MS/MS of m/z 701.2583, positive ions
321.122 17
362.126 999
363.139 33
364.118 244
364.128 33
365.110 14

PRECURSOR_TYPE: [2M+Na]+. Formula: C16H22ClN3O3. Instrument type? Bruker timsTOF Pro 2. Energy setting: 60 eV. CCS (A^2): 244.4.
